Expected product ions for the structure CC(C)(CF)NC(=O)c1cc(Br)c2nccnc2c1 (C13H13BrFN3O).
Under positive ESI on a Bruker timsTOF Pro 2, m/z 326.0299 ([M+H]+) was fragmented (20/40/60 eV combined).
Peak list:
(251.9773, 100);(208.9716, 68);(326.0308, 50);(234.9509, 25);(130.0535, 19);(129.0453, 18);(206.9559, 18);(102.0348, 9);(128.0382, 7);(103.0420, 5).
